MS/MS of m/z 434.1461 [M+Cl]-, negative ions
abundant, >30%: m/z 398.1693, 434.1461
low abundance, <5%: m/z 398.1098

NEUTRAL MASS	399.1770
CANDIDATE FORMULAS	C13H26FN5O8 (+0.4 ppm), C19H24F3N3O3 (-0.7 ppm), C19H27ClF5N (+3.7 ppm), C14H27F2N5O4S (+3.8 ppm), C19H30ClN3O2S (+4.9 ppm); 47 CHNOPSFCl formulas within 5 ppm
FORMULA	C19H24F3N3O3
GROUPS	amide, alcohol, tertiary amine, benzene ring, pyrrolidine, trifluoromethyl
SMILES	CC(=O)N1CC(O)CC1C(=O)NC1CN(CC(F)(F)F)CC1c1ccccc1
INSTRUMENT	Orbitrap ID-X
COLLISION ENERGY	NCE 15
